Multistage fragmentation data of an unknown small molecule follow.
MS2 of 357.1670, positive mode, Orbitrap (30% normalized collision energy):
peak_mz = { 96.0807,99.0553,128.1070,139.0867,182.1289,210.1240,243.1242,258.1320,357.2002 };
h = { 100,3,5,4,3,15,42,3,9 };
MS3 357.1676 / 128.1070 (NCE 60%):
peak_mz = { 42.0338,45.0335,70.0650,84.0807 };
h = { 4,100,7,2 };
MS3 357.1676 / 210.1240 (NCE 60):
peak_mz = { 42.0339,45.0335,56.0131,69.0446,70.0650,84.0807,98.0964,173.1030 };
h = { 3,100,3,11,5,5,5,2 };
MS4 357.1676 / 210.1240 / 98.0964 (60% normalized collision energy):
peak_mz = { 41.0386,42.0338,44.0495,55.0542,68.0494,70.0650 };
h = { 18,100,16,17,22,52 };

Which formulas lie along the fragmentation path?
C17H21N6O3+, minus C7H5N3O gives C10H16N3O2+, minus C4H4N2O2 gives C6H12N+
{"adduct": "[M+H]+", "formula": "C17H20N6O3", "smiles": "O(C)Cc1noc(C2CCCCN2Cc2nc(-c3ccccn3)no2)n1", "name": "2-[5-({2-[3-(METHOXYMETHYL)-1,2,4-OXADIAZOL-5-YL]PIPERIDIN-1-YL}METHYL)-1,2,4-OXADIAZOL-3-YL]PYRIDINE"}
